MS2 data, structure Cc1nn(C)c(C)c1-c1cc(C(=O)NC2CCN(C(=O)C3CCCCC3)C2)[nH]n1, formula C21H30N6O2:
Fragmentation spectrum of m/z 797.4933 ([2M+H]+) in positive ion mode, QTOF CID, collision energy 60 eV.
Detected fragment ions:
mass=203.0922;height=15 C10H11N4O+
mass=272.1494;height=16 C14H18N5O+
mass=289.1676;height=14 C15H21N4O2+
mass=289.1770;height=100 C14H21N6O+
CCS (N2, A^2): 277.8
